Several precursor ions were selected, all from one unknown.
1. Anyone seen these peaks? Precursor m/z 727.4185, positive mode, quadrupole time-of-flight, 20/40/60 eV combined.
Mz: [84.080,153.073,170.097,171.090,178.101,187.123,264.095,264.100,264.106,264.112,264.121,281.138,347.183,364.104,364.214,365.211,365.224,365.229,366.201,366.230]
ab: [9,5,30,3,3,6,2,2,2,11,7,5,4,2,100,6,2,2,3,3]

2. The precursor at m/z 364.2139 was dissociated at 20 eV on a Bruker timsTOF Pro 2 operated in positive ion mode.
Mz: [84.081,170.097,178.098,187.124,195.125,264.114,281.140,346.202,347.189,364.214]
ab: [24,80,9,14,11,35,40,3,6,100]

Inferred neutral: 363.2056 from 727.4185 as [2M+H]+, 363.2066 from 364.2139 as [M+H]+
Formula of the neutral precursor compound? C21H25N5O
Write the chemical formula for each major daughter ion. from the [2M+H]+ precursor, 364.214 C21H26N5O+, 264.112 C16H14N3O+, 187.123 C12H15N2+, 170.097 C12H12N+, 84.080 C5H10N+
Q: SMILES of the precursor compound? NCC(NC(=O)c1ccn(C2CCCNC2)n1)c1ccc2ccccc2c1
